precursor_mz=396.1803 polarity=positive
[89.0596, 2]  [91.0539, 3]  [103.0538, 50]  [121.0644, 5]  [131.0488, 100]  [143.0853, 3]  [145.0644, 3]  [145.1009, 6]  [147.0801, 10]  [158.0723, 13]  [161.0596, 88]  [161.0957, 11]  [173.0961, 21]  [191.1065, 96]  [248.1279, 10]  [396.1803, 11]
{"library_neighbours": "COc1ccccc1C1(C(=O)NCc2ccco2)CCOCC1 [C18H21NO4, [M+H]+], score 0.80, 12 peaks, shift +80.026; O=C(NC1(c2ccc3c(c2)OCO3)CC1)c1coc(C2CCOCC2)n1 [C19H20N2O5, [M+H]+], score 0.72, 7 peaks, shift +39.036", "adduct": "[M+H-H2O]+", "neutral_mass": "413.1838", "formula": "C23H27NO6", "fragments": "191.1065 C12H15O2+, 161.0596 C10H9O2+, 131.0488 C9H7O+", "smiles": "COc1ccccc1C1(C(=O)NCCC(O)c2ccc3c(c2)OCO3)CCOCC1", "instrument": "Orbitrap ID-X", "collision_energy": "merged NCE 20/30/60"}
